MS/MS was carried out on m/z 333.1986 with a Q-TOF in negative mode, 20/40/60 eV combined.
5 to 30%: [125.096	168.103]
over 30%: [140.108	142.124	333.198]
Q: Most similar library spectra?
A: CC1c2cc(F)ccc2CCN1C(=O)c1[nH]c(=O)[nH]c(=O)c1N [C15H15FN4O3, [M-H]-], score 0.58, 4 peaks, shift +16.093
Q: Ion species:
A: [M-H]-
Q: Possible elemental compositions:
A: C19H27FN2O2 (+0.7 ppm), C20H31O2P (-0.9 ppm), C14H28ClFN6 (+3.2 ppm), C18H32ClFO2 (-4.8 ppm), C12H24F2N8O (+5.3 ppm); 18 CHNOPSFCl formulas within 10 ppm
Q: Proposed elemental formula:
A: C19H27FN2O2
Q: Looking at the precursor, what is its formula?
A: C19H26FN2O2-
Q: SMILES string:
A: O=C(NCCC1CCCCC1O)NC1CC(c2ccccc2F)C1
